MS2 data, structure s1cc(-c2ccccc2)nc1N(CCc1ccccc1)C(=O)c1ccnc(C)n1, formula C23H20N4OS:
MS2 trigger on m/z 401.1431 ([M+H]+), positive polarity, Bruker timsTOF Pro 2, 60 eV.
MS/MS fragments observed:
77.039: 29 (C6H5+)
79.054: 32 (C6H7+)
91.054: 5 (C7H7+)
93.045: 39 (C5H5N2+)
95.061: 9 (C5H7N2+)
103.055: 28 (C8H7+)
105.070: 100 (C8H9+)
133.011: 5
134.019: 8
135.027: 8
135.067: 7
147.027: 13
160.022: 15 (C9H6NS+)
174.038: 16 (C10H8NS+)
189.049: 11 (C10H9N2S+)
201.049: 54 (C11H9N2S+)
203.028: 9 (C10H7N2OS+)
228.060: 11
242.075: 18
269.086: 9 (C14H13N4S+)
Collision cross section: 192.4
